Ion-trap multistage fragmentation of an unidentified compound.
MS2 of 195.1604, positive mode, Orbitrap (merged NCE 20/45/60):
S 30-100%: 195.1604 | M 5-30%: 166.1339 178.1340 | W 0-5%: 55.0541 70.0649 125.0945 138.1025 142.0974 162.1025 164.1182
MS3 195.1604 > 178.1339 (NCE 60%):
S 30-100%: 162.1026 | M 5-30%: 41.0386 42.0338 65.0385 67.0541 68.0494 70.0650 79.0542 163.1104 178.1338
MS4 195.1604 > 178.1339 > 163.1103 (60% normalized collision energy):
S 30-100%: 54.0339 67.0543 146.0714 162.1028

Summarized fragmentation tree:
C10H19N4+ -(H3N)-> C10H16N3+ -(CH3)-> C9H13N3+
Question: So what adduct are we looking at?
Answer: [M+H]+
Question: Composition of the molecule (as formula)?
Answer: C10H18N4
Question: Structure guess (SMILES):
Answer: CC(C)c1nnc2n1CC(CN)CC2
